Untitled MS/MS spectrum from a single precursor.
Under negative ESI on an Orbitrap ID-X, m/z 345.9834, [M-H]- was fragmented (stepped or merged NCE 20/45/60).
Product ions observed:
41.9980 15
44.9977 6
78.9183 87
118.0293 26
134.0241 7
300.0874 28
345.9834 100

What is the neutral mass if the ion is [M-H]-? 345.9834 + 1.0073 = 346.9907 Da.
The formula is C14H10BrN3O3 (+0.4 ppm, RDBE 11).
Product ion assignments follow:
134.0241 C7H4NO2-, loss of C7H5BrN2O
118.0293 C7H4NO-, loss of C7H5BrN2O2
78.9183 Br-, loss of C14H9N3O3; bromide
44.9977 CHO2-, loss of C13H8BrN3O
41.9980 CNO-, loss of C13H9BrN2O2; cyanate
Match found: C14H10BrN3O3 / O=C(NN=Cc1ccc2c(c1)OCO2)c1cncc(Br)c1
